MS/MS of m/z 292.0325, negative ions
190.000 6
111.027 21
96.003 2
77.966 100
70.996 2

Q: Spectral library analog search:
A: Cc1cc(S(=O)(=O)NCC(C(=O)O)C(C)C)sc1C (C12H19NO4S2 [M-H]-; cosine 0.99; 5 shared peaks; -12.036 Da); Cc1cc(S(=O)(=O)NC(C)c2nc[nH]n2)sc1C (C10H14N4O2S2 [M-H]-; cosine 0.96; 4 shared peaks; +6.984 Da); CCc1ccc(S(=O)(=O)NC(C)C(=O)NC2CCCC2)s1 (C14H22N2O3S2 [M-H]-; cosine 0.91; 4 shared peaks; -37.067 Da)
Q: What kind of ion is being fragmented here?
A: [M-H]-
Q: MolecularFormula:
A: C10H15NO5S2
Q: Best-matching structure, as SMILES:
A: c1(C)cc(S(=O)(=O)NCC(C)(O)C(=O)O)sc1C
Q: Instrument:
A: Bruker timsTOF Pro 2
Q: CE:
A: 60 eV
Q: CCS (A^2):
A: 162.1
